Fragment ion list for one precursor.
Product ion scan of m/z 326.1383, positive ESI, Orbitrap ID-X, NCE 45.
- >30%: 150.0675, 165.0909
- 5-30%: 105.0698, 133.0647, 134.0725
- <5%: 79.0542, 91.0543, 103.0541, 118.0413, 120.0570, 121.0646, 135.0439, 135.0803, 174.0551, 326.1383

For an [M+H]+ ion, the uncharged species has mass 326.1383 - 1.0073 = 325.1310 Da.
Q: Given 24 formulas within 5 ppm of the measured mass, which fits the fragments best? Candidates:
C19H19NO4 -1.2 ppm, 100%
C14H20ClN5O2 +1.4 ppm, 100%
C13H20N5O3P +2.0 ppm, 100%
C12H19N7O2S -3.3 ppm, 100%
C12H16FN7O3 +3.6 ppm, 100%
Parsimony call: C19H19NO4 (-1.2 ppm, RDBE 11) beats C14H20ClN5O2, which covers the fragments equally but needs more heteroatom kinds.
Proposed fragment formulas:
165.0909 C10H13O2+, loss of C9H7NO2
150.0675 C9H10O2+, loss of C10H10NO2
135.0803 C9H11O+, loss of C10H9NO3
134.0725 C9H10O+, loss of C10H10NO3
133.0647 C9H9O+, loss of C10H11NO3
105.0698 C8H9+, loss of C11H11NO4
Everything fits COc1ccc(CCNc2cc(=O)oc3ccccc23)cc1OC, a C19H19NO4 molecule.
